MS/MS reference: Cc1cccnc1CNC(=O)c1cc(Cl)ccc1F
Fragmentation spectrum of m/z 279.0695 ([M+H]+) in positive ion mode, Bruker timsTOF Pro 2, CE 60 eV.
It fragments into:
moz=74.0164 | rel=6; moz=77.0400 | rel=17; moz=78.0348 | rel=2; moz=79.0553 | rel=9; moz=93.0146 | rel=5 | id=C6H2F+; moz=94.0220 | rel=3 | id=C6H3F+; moz=106.0660 | rel=16; moz=108.9849 | rel=38; moz=128.9910 | rel=100 | id=C6H3ClF+; moz=156.9857 | rel=34 | id=C7H3ClFO+; moz=156.9975 | rel=17
